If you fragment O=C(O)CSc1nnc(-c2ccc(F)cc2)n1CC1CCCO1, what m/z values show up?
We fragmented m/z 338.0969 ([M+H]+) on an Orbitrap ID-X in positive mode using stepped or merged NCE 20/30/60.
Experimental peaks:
x = [43.0177, 55.0539, 57.0697, 67.0539, 85.0645, 208.0338, 236.0287, 254.0393, 338.0967]
int = [39, 5, 11, 22, 54, 6, 6, 7, 100]
